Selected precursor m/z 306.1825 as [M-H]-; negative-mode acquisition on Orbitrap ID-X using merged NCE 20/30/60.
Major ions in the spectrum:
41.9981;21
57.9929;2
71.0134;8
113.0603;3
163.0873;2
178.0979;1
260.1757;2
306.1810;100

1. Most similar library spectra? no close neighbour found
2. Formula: C16H25N3O3
3. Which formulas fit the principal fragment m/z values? 113.0603 C6H9O2-; 71.0134 C3H3O2-; 41.9981 CNO-
4. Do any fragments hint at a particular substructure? 41.9981 = cyanate
5. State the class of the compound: Benzene and substituted derivatives / Benzoic acids and derivatives
6. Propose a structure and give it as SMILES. CN(C)c1ccc(C(=O)NCCCCCCC(=O)NO)cc1
